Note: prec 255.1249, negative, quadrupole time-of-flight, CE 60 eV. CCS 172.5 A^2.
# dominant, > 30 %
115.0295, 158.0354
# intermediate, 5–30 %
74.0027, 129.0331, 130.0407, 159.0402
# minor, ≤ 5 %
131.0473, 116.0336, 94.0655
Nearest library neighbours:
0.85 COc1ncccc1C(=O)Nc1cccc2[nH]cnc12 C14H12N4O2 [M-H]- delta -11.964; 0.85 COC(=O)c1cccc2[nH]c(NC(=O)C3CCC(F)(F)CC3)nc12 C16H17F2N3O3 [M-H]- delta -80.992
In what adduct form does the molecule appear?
[M-H]-
What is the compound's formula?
C14H16N4O
What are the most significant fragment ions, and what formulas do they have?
158.0354 C8H4N3O-; 115.0295 C7H3N2-; 74.0027 C5N-
Structure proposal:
CCC(C#N)(CC)C(=O)Nc1cc2cc[nH]c2cn1
